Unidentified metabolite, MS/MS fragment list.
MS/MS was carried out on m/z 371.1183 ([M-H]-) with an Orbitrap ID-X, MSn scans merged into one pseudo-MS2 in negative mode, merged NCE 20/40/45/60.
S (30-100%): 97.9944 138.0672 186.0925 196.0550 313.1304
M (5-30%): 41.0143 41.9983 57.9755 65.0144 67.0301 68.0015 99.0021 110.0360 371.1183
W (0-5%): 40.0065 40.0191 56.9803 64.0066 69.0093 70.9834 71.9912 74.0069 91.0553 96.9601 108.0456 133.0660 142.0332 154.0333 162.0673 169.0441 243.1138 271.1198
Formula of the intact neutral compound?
C18H20N4O3S
Resolved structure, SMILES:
CC(=O)NCc1ccc(C(=O)N2CCCC2C(=O)Nc2nccs2)cc1
